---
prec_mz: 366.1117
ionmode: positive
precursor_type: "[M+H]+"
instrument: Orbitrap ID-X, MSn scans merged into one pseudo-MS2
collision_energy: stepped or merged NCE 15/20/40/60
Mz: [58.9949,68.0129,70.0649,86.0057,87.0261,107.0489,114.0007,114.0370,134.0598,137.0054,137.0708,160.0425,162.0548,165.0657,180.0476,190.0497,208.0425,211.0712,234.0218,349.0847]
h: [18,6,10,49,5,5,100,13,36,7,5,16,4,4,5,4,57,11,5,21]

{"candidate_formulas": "C16H19N3O5S (-0.3 ppm), C15H17FN5O3P (-2.4 ppm), C18H21Cl2N3O (-4.8 ppm); 58 CHNOPSFCl formulas within 5 ppm", "formula": "C16H19N3O5S", "precursor_ion": "C16H20N3O5S+", "fragments": "349.0847 C16H17N2O5S+, 211.0712 C9H11N2O4+, 208.0425 C10H10NO2S+, 160.0425 C6H10NO2S+, 134.0598 C8H8NO+, 114.0370 C5H8NS+, 114.0007 C4H4NOS+, 58.9949 C2H3S+", "neutral_losses": "H3N (ammonia) to 349.0847", "np_class": "Amino acids and Peptides > β-lactams > Penicillins", "name": "amoxicillin", "smiles": "CC1(C)SC2C(NC(=O)C(N)c3ccc(O)cc3)C(=O)N2C1C(=O)O", "reported_from": "Podophyllum peltatum, Arundo donax"}
